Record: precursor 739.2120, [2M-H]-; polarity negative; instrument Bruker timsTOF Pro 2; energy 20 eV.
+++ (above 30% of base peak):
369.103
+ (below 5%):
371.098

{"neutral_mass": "370.1100", "formula": "C18H18N4O3S"}
